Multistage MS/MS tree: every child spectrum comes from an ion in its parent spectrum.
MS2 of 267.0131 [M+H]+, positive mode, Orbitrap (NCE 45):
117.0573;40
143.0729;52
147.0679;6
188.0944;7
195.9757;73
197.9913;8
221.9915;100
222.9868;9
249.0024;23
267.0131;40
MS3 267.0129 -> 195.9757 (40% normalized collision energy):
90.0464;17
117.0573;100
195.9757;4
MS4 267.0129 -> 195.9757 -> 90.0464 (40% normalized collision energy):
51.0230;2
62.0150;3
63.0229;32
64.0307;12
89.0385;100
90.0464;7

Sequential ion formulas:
C11H12BrN2O+ -(C3H5NO)-> C8H7BrN+
1. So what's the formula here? C11H11BrN2O
2. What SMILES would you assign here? CC1=NC(C)C(=O)Nc2cc(Br)ccc21
